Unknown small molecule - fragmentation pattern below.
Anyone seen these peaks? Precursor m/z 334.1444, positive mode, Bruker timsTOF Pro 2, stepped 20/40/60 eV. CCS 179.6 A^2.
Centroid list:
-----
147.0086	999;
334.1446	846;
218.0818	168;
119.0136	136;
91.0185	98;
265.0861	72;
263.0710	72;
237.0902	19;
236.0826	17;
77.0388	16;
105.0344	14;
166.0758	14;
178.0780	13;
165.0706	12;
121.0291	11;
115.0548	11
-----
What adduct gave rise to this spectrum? [M+H]+. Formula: C21H19NO3. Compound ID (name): 3-methyl-2-phenyl-8-(pyrrolidine-1-carbonyl)-4H-chromen-4-one. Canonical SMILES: O=c1c(C)c(-c2ccccc2)oc2c(C(=O)N3CCCC3)cccc12.
